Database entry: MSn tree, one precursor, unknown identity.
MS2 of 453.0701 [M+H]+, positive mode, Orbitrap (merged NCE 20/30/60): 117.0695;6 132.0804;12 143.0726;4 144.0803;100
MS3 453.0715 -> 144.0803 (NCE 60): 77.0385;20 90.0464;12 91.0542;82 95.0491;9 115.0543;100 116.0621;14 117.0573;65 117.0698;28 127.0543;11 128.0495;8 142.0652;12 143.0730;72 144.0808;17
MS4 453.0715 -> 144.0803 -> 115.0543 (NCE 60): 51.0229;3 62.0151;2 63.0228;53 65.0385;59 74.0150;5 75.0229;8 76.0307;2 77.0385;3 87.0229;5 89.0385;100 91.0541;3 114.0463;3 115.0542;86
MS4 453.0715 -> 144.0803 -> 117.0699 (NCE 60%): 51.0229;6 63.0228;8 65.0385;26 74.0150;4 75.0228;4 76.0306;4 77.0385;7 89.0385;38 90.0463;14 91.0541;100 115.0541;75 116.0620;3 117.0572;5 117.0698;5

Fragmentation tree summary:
C20H22ClN2O4S2+ -(C10H12ClNO4S2)-> C10H10N+ -(CH3N)-> C9H7+
C20H22ClN2O4S2+ -(C10H12ClNO4S2)-> C10H10N+ -(CHN)-> C9H9+
What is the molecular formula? C20H21ClN2O4S2. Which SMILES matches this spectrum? O=S1(=O)CC(NCCc2c[nH]c3ccccc23)C(S(=O)(=O)c2ccc(Cl)cc2)C1.
